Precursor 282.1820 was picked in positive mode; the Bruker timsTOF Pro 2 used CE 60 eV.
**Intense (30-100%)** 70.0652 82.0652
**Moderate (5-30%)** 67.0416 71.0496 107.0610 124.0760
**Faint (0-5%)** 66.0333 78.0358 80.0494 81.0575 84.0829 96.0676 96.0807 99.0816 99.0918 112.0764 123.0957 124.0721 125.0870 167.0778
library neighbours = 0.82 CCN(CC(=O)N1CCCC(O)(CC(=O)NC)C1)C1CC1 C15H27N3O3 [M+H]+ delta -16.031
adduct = [M+H]+
formula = C14H23N3O3
precursor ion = C14H24N3O3+
smiles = o1nc(C)c(CCNC(=O)NC2CC(OCC)C2)c1C
